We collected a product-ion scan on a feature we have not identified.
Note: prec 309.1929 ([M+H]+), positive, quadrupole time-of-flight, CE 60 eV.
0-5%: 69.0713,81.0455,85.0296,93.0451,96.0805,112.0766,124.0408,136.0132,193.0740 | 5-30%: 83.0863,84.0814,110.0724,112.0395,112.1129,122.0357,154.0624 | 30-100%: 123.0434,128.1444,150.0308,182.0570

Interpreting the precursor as [M+H]+ gives M = 309.1929 - 1.0073, i.e. 308.1856 Da.
Got 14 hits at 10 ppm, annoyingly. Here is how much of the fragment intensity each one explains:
C12H25FN4O4 -1.2 ppm, 83%
C15H24N4O3 +2.5 ppm, 100%
C13H29N2O4P -2.8 ppm, 82%
C10H25ClN8O +5.3 ppm, 86%
On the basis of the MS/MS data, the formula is C15H24N4O3 (+2.5 ppm; 6 rings and double bonds).
Subformula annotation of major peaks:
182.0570 C7H8N3O3+, loss of C8H17N
154.0624 C6H8N3O2+, loss of C9H17NO
150.0308 C6H4N3O2+, loss of C9H21NO
128.1444 C8H18N+, loss of C7H7N3O3
122.0357 C5H4N3O+, loss of C10H21NO2
112.1129 C7H14N+, loss of C8H11N3O3
110.0724 C5H8N3+, loss of C10H17NO3
84.0814 C5H10N+, loss of C10H15N3O3; tetrahydropyridinium (piperidine type)
83.0863 C6H11+, loss of C9H14N4O3
Here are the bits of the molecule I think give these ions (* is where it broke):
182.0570 *C(=O)Nc1cc(C(=O)OC)n(C)n1
154.0624 *Nc1cc(C(=O)OC)n(C)n1
150.0308 *C(=O)Nc1cc(C(*)=O)n(C)n1
128.1444 *N1CCC(C(C)C)CC1
Confirmed: COC(=O)c1cc(NC(=O)N2CCC(C(C)C)CC2)nn1C (C15H24N4O3).
